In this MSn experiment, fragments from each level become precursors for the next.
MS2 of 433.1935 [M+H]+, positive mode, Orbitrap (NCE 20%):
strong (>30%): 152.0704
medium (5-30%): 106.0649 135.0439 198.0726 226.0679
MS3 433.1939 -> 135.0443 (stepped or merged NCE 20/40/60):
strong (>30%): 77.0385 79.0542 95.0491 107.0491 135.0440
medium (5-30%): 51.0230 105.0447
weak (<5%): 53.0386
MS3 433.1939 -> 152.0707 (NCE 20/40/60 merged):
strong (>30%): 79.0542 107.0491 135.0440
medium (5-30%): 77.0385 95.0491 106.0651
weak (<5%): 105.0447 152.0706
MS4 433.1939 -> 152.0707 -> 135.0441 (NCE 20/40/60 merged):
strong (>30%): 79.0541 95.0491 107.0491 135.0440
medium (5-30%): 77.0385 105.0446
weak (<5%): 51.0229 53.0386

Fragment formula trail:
C23H27F2N2O4+ -(C15H20F2N2O2)-> C8H7O2+
C23H27F2N2O4+ -(C15H17F2NO2)-> C8H10NO2+ -(H3N)-> C8H7O2+
- Determine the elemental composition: C23H26F2N2O4
- Class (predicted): Carboxylic acids and derivatives / Amino acids, peptides, and analogues
- Structure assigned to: dapt
- Annotated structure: CC(NC(=O)Cc1cc(F)cc(F)c1)C(=O)NC(C(=O)OC(C)(C)C)c1ccccc1
